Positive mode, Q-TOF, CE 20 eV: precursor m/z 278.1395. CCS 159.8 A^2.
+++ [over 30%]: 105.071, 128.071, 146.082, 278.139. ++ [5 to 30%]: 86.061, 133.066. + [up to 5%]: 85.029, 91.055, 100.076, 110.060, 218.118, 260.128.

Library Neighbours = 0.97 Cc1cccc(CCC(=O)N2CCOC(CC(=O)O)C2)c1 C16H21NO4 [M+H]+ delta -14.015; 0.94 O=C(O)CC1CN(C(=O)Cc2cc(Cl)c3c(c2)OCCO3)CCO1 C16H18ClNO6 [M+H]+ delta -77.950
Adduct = [M+H]+
Neutral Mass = 277.1314
Formula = C15H19NO4
Groups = carboxylic acid; amide; benzene ring; morpholine
Smiles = O=C(O)CC1CN(C(=O)CCc2ccccc2)CCO1
